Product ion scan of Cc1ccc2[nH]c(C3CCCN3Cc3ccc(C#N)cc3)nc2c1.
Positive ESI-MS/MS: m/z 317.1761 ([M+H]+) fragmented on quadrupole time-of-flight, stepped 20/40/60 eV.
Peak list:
large (30-100%): 116.050, 185.108. medium (5-30%): 89.039, 133.077, 317.177.
CCS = 173.8
